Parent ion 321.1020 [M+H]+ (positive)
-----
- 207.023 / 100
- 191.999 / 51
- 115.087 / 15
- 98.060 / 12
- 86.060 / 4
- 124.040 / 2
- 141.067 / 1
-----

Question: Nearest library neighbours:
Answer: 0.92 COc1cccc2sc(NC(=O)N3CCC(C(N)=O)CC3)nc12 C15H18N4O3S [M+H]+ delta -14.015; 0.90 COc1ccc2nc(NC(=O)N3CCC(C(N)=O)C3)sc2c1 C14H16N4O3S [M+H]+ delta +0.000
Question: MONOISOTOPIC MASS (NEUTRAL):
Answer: 320.0943
Question: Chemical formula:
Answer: C14H16N4O3S
Question: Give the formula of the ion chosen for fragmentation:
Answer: C14H17N4O3S+
Question: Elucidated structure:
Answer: COc1cccc2sc(NC(=O)N3CCC(C(N)=O)C3)nc12
Question: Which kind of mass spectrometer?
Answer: Bruker timsTOF Pro 2
Question: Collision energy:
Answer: 40 eV
Question: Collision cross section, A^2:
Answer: 172.5
